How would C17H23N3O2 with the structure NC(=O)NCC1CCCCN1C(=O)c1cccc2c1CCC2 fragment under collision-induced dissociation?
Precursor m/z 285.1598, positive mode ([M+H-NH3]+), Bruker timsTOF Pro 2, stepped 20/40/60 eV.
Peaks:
145.066|100
117.071|46
115.055|42
171.056|22
91.054|20
285.160|18
242.154|8
185.108|2
